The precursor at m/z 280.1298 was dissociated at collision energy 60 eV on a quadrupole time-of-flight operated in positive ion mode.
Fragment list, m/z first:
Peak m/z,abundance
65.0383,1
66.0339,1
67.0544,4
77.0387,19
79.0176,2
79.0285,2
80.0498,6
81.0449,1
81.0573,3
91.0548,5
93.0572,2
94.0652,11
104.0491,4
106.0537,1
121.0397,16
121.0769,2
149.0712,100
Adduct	[M+H]+
Neutral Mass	279.1219
Precursor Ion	C13H18N3O4+
Fragments	149.0712 C8H9N2O+; 121.0397 C6H5N2O+; 80.0498 C5H6N+
Formula	C13H17N3O4
Rdbe	7
Groups	carboxylic acid; amide; morpholine; pyrazole
Smiles	O=C(O)C1CN(C(=O)c2n[nH]c3c2CCCC3)CCO1
Name	4-(4,5,6,7-tetrahydro-1H-indazole-3-carbonyl)morpholine-2-carboxylic acid
